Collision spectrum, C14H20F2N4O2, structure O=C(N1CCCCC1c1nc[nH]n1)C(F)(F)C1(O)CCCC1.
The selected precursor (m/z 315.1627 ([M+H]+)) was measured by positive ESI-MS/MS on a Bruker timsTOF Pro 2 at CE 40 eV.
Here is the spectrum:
70.0411:8[C2H4N3+] 77.0395:12 84.0818:100[C5H10N+] 97.0456:12 105.0341:19 108.0563:10 125.0404:63 136.0877:76 151.0987:11 153.1141:18 208.1140:29[C9H16F2NO2+] 212.1191:10 213.1028:10 240.1139:12 246.1311:23[C12H18F2NO2+] 257.1405:11
